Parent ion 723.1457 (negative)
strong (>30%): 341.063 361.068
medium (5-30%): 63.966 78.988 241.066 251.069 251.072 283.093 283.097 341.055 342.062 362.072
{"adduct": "[2M-H]-", "neutral_mass": "362.0759", "formula": "C11H17F3N2O6S", "fragments": "78.988 CH3O2S-", "rdbe": "3", "smiles": "N(CC(=O)O)(CC1CN(C(=O)CC(F)(F)F)CCO1)S(C)(=O)=O", "instrument": "Bruker timsTOF Pro 2", "collision_energy": "40 eV", "ccs": "239.8"}
